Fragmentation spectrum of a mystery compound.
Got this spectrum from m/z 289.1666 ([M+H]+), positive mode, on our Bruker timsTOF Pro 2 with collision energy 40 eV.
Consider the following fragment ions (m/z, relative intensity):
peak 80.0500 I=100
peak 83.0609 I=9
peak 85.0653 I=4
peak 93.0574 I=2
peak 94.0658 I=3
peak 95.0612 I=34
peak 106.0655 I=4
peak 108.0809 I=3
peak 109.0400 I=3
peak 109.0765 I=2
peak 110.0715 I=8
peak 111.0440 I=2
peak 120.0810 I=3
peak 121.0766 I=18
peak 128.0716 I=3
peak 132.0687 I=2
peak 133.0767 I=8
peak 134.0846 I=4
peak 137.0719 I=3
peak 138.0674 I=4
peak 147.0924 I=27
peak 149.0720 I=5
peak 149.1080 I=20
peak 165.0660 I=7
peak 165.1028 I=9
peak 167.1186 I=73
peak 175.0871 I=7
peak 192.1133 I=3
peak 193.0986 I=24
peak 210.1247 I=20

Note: [M+H]+ assumed; M = 289.1666 - 1.0073 = 288.1593 Da.
Mass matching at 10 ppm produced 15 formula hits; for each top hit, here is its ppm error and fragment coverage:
C12H21FN4O3 -1.5 ppm, 86%
C15H20N4O2 +2.4 ppm, 99%
C13H25N2O3P -3.3 ppm, 72%
C8H17FN10O +7.8 ppm, 86%
C12H24N4O2S -9.3 ppm, 79%
Fragment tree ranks C15H20N4O2 first (+2.4 ppm, RDBE 8).
How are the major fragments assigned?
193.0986 C10H13N2O2+, loss of C5H8N2
167.1186 C9H15N2O+, loss of C6H6N2O
147.0924 C9H11N2+, loss of C6H10N2O2
95.0612 C5H7N2+, loss of C10H14N2O2
80.0500 C5H6N+, loss of C10H15N3O2
Formula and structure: C15H20N4O2; Cn1nccc1C1OCCCC1C(=O)NCc1ccc[nH]1
